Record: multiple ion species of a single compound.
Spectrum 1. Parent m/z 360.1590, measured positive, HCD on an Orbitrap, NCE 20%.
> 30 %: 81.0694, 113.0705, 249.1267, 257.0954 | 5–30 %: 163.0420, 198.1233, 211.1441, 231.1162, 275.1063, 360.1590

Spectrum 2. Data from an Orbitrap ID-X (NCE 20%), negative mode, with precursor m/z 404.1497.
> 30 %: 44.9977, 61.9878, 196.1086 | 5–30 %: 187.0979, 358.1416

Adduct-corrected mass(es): 359.1517 from 360.1590 as [M+H]+; 359.1515 from 404.1497 as [M+HCOO]-.
Molecular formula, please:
C15H25N3O5S
Annotated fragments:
from the [M+H]+ precursor, 257.0954 C11H17N2O3S+; 249.1267 C10H21N2O3S+; 231.1162 C10H19N2O2S+; 113.0705 C5H9N2O+; 81.0694 C6H9+
Please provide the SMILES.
O=C(NC1CC1)C(=O)N1CCN(S(=O)(=O)CC2CCCCO2)CC1
